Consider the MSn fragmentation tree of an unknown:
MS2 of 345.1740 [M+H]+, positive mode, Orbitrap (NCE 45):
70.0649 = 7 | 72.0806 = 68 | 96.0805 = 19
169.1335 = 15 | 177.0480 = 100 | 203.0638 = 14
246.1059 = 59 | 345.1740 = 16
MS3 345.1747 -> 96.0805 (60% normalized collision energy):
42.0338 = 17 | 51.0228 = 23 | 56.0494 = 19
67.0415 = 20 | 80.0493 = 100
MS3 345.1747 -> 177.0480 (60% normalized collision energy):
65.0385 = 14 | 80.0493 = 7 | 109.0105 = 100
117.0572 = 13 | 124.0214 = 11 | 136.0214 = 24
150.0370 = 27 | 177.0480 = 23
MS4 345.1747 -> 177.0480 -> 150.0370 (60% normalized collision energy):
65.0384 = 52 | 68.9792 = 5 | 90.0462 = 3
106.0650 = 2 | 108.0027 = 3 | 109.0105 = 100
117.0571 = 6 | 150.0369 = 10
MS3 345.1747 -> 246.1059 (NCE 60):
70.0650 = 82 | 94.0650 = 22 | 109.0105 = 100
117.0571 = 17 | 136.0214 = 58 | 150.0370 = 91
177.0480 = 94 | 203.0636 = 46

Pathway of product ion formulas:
C18H25N4OS+ -(C12H15N3OS)-> C6H10N+
C18H25N4OS+ -(C9H16N2O)-> C9H9N2S+ -(CHN)-> C8H8NS+
C18H25N4OS+ -(C5H9NO)-> C13H16N3S+
Which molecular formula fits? C18H24N4OS. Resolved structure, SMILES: CC(C)N1CCC(N2CCN(c3nc4ccccc4s3)CC2)C1=O.
